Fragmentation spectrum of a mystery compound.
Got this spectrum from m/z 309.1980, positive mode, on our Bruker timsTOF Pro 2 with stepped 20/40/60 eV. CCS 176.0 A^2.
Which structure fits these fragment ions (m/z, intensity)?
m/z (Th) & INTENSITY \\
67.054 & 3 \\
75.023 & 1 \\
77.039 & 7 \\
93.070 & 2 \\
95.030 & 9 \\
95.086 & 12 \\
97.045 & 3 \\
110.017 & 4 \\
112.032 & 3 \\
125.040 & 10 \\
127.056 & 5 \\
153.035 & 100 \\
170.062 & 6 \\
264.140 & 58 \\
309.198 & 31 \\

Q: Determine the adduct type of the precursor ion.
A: [M+H]+
Q: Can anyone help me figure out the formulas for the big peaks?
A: 264.140 C15H19FNO2+; 153.035 C8H6FO2+; 125.040 C7H6FO+; 95.086 C7H11+; 95.030 C6H4F+
Q: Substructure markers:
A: 77.039 = phenyl
Q: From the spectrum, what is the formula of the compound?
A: C17H25FN2O2
Q: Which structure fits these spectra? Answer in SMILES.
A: COc1ccc(C(=O)NCC2(N(C)C)CCCCC2)cc1F
